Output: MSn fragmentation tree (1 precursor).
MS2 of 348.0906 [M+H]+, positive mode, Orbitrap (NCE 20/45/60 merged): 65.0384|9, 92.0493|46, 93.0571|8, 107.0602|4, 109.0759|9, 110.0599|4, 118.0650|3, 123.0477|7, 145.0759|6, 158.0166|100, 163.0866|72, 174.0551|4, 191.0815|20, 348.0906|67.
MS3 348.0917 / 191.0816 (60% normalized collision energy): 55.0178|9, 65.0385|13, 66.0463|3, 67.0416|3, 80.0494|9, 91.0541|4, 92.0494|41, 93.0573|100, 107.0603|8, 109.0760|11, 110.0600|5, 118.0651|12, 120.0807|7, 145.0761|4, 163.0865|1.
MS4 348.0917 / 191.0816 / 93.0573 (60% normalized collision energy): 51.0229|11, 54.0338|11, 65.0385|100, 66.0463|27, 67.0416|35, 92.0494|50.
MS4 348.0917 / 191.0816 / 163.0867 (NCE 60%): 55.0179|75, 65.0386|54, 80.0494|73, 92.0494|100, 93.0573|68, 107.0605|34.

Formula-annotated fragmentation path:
C17H16ClFN3O2+, minus C7H5ClFN gives C10H11N2O2+, minus C4H4NO2 gives C6H7N+
C17H16ClFN3O2+, minus C7H5ClFN gives C10H11N2O2+, minus CO gives C9H11N2O+
Question: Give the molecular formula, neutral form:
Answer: C17H15ClFN3O2
Question: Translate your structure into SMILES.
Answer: O=C(NCc1cccnc1)C1CC(=O)N(c2ccc(Cl)c(F)c2)C1
Question: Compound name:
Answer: EiM08-09420
